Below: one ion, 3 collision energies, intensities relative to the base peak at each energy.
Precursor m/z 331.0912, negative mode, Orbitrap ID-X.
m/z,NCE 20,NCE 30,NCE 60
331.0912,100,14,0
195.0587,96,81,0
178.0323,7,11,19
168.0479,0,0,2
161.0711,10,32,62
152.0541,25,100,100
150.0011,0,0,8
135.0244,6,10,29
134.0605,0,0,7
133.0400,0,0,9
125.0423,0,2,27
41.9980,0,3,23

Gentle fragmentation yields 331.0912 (C17H16FN2O2S-) as the main ion, while stronger fragmentation makes 152.0541 (C8H10NS-) the main ion.
adduct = [M-H]-
formula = C17H17FN2O2S
smiles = NC(=O)c1c(NC(=O)Cc2ccc(F)cc2)sc2c1CCCC2
name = 2-{[(4-fluorophenyl)acetyl]amino}-4,5,6,7-tetrahydro-1-benzothiophene-3-carboxamide
